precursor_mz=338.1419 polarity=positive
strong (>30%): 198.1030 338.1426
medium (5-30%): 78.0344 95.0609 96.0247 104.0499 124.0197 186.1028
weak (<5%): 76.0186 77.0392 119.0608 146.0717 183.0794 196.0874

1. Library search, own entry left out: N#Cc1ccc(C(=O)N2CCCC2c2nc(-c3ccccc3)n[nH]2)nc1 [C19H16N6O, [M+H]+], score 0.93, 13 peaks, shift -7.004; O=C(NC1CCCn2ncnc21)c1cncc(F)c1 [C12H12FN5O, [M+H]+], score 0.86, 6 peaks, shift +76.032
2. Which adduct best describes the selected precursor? [M+H]+
3. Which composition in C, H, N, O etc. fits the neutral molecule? C18H16FN5O
4. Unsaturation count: 13
5. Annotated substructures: amide; benzene ring; pyridine; pyrrolidine; aryl fluoride
6. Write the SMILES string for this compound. O=C(c1cncc(F)c1)N1CCCC1c1nc(-c2ccccc2)n[nH]1
7. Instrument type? Bruker timsTOF Pro 2
8. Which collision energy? stepped 20/40/60 eV
9. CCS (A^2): 181.9
